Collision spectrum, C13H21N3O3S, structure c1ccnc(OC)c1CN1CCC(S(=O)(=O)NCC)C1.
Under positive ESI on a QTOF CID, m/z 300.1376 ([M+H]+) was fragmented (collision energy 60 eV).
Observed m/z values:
**intense [above 30% of base peak]** 92.050 [C6H6N+]
**moderate [5-30%]** 65.039 [C5H5+]; 78.035 [C5H4N+]; 94.066 [C6H8N+]; 122.061 [C7H8NO+]
